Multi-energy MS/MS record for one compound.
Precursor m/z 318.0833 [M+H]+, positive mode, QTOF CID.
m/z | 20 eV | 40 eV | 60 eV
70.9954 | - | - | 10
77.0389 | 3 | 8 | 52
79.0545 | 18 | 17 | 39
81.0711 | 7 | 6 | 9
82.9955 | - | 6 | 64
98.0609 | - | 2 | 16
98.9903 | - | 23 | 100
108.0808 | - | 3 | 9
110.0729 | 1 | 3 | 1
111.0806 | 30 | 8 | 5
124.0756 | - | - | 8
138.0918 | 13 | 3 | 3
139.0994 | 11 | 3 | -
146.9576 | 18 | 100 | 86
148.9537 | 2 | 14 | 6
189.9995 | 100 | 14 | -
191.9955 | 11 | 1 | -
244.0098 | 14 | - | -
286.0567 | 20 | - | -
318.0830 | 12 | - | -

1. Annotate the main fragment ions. 286.0567 C12H16NO3S2+, 244.0098 C9H10NO3S2+, 191.9955 C9H6NS2+, 189.9995 C6H8NO2S2+, 146.9576 C4H3O2S2+, 139.0994 C8H13NO+, 138.0918 C8H12NO+, 111.0806 C7H11O+
2. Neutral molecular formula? C13H19NO4S2
3. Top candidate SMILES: COC1CCC2OCCN(S(=O)(=O)c3cccs3)C2C1
